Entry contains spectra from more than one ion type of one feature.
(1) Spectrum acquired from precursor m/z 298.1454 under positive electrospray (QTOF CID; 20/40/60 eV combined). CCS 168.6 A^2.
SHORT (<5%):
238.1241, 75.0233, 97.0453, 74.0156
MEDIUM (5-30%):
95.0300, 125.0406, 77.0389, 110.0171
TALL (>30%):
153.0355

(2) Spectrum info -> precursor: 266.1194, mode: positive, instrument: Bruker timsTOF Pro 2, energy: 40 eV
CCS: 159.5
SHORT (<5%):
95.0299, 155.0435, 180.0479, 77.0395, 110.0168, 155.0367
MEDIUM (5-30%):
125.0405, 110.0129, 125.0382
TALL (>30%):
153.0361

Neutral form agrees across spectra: 297.1381 from 298.1454 as [M+H]+, 297.1383 from 266.1194 as [M+H-CH3OH]+.
Formula: C15H20FNO4
Fragments: from the [M+H-CH3OH]+ precursor, 153.0361 C8H6FO2+, 125.0405 C7H6FO+, 95.0299 C6H4F+
Smiles: COC(=O)C(CC(C)C)NC(=O)c1ccc(OC)c(F)c1
